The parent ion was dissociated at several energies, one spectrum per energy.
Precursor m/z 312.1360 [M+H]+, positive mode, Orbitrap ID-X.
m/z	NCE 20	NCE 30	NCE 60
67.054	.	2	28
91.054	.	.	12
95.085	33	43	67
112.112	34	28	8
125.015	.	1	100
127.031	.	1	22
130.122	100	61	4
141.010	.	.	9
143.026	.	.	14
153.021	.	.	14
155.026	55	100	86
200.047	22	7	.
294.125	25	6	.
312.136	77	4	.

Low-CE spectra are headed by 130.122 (C7H16NO+); high-CE spectra are headed by 125.015 (C7H6Cl+).
- What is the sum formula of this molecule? C16H22ClNO3
- Inferred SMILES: C1CCCC(NC(=O)Cc2cc(Cl)ccc2OC)C1CO
